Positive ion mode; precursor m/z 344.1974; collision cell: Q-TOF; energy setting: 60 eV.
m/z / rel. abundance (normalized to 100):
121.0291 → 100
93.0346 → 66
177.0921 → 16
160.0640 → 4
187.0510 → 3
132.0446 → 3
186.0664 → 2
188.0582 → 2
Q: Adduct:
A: [M+H]+
Q: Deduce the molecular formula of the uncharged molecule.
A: C19H25N3O3
Q: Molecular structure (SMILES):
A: CC(C)COc1cccc(C(=O)Nc2cnn(CC3CCCO3)c2)c1
Q: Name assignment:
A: 3-(2-methylpropoxy)-N-{1-[(oxolan-2-yl)methyl]-1H-pyrazol-4-yl}benzamide
